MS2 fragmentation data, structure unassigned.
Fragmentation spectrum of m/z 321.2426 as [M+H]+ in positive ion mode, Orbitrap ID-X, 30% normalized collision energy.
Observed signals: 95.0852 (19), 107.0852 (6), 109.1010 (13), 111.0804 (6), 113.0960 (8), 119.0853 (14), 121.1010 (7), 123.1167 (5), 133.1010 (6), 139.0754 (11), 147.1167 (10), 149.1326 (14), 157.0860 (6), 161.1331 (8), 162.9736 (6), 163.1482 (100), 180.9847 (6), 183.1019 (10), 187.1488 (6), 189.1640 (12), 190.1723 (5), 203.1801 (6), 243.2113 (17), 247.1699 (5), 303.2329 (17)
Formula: C20H32O3
Name: Grindelic acid
Smiles: CC1=CCC2C(C)(C)CCCC2(C)C12CCC(C)(CC(=O)O)O2
